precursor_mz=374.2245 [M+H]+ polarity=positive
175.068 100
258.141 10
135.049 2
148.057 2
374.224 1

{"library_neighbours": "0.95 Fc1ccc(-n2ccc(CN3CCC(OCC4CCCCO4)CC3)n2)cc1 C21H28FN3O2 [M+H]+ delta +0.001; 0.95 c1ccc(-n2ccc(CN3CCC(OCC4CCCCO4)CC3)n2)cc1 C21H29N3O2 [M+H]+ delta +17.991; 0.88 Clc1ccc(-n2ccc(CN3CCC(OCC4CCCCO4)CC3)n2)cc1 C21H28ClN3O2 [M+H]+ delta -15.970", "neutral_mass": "373.2166", "candidate_formulas": "C21H28FN3O2 (+1.8 ppm), C14H33F2N5S2 (+7.2 ppm), C17H24FN9 (+9.0 ppm); 45 CHNOPSFCl formulas within 10 ppm", "formula": "C21H28FN3O2", "fragments": "258.141 C15H17FN3+, 175.068 C10H8FN2+", "groups": "tertiary amine, benzene ring, piperidine, pyrazole, aryl fluoride", "smiles": "Fc1ccccc1-n1ccc(CN2CCC(OCC3CCCCO3)CC2)n1", "instrument": "Bruker timsTOF Pro 2", "collision_energy": "40 eV", "ccs": "196.8"}
